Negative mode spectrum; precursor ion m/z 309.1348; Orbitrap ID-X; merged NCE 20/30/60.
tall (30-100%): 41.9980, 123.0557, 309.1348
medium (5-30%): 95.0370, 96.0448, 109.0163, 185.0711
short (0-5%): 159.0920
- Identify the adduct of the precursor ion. [M-H]-
- Exact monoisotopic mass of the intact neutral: 310.1430
- Fragment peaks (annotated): 185.0711 C11H9N2O-; 123.0557 C6H7N2O-; 41.9980 CNO-
- Seeing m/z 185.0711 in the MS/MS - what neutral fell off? C6H8N2O
- Molecular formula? C17H18N4O2
- What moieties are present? amide; benzene ring; indole
- Which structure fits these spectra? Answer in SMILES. Cc1ccc(=O)n(CC(=O)NCCc2c[nH]c3ccccc23)n1
